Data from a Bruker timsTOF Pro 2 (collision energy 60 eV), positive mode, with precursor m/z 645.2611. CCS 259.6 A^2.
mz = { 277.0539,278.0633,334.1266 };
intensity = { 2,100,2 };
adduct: [2M+Na]+
formula: C16H22FNO2S
